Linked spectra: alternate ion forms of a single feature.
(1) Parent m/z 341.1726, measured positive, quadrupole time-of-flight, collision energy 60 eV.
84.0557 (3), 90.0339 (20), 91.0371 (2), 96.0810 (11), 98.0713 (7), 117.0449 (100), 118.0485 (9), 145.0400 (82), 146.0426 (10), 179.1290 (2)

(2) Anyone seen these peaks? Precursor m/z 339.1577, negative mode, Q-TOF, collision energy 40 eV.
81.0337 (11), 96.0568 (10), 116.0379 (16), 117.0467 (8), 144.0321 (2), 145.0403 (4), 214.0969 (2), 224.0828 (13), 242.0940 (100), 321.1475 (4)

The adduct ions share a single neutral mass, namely 340.1653 from 341.1726 as [M+H]+, 340.1650 from 339.1577 as [M-H]-.
Chemical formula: C17H20N6O2
What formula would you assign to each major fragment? from the [M+H]+ precursor, 145.0400 C8H5N2O+; 117.0449 C7H5N2+; 98.0713 C4H8N3+; 96.0810 C6H10N+; 84.0557 C3H6N3+
Give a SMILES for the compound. Cn1cnnc1CC1(O)CCCN(C(=O)c2cccc3[nH]cnc23)C1
